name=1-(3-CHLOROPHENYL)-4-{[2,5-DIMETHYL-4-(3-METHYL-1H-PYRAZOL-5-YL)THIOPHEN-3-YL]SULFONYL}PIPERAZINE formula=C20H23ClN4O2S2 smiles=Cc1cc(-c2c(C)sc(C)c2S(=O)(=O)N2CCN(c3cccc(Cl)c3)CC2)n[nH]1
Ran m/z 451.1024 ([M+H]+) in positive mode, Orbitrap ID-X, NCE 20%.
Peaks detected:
high (over 30%):
255.0254
mid (5 to 30%):
195.0684 196.0761 197.0840 451.1023
low (up to 5%):
259.0301
